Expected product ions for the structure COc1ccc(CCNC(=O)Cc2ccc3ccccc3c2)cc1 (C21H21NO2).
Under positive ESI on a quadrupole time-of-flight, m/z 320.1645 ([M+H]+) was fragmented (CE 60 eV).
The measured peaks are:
pk 77.039 82
pk 79.054 77
pk 91.055 34
pk 92.026 2
pk 94.042 2
pk 102.046 3
pk 103.054 90
pk 105.070 100
pk 108.057 3
pk 115.055 46
pk 119.050 7
pk 120.057 36
pk 135.081 49
pk 141.070 97
